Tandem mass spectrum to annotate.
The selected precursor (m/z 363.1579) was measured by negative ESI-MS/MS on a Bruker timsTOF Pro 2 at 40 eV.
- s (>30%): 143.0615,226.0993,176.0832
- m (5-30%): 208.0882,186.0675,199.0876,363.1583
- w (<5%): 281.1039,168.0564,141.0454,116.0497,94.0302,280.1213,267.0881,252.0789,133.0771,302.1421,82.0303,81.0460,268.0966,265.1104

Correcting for [M-H]-, the parent compound comes out at 363.1579 + 1.0073 = 364.1652 Da.
Elemental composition C19H20N6O2 (+1.1 ppm, RDBE 13), picked from 76 formulas within 10 ppm.
Fragment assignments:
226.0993 C13H12N3O-, loss of C6H7N3O
208.0882 C13H10N3-, loss of C6H9N3O2
186.0675 C10H8N3O-, loss of C9H11N3O
176.0832 C9H10N3O-, loss of C10H9N3O
143.0615 C9H7N2-, loss of C10H12N4O2
Best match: N-[(2R,3R)-2-(1-methyl-1H-pyrazol-5-yl)-6-oxopiperidin-3-yl]-4-(1H-pyrazol-1-yl)benzamide (C19H20N6O2), SMILES n1cccn1-c1ccc(C(=O)NC2CCC(=O)NC2c2ccnn2C)cc1
